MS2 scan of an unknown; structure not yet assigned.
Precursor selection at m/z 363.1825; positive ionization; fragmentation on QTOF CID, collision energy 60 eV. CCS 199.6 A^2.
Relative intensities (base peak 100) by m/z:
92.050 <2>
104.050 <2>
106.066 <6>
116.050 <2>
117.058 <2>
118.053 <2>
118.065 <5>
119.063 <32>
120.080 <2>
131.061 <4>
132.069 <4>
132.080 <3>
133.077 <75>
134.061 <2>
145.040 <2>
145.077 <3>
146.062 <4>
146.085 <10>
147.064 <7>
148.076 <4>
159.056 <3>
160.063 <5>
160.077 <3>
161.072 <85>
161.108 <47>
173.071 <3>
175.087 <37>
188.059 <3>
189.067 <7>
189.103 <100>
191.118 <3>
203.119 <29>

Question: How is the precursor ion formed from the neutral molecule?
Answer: [M+H]+
Question: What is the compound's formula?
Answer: C21H22N4O2
Question: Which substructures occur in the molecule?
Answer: amide, lactam, benzene ring, imidazole
Question: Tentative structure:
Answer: c1c(NC(=O)CCn2cnc3ccccc32)ccc2c1CCC(=O)N2CC
